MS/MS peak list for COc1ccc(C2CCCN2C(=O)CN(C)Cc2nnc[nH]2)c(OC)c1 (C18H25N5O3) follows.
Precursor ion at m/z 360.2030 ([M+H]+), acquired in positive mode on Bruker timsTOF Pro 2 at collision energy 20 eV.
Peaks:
strong (>30%): 125.083 [C5H9N4+] 360.204 [C18H26N5O3+]
medium (5-30%): 208.134 [C12H18NO2+] 291.171 [C16H23N2O3+]
weak (<5%): 70.066 [C4H8N+] 191.107 [C12H15O2+]
CCS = 184.9
